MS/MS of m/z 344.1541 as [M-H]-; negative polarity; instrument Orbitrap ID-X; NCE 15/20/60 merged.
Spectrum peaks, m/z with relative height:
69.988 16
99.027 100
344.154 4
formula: C17H23N5OS
groups: amide, pyridine, piperidine
smiles: c1cc(N2CCC(CNC(=O)c3snnc3CCC)CC2)ccn1
